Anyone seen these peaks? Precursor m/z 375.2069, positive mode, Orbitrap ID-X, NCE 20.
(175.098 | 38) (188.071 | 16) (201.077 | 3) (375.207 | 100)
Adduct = [M+H]+
Formula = C24H26N2O2
Fragments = 188.071 C11H10NO2+
Smiles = O=C1CCCc2cc(C(=O)N3CC(c4ccccc4)C4CCCC43)ccc2N1
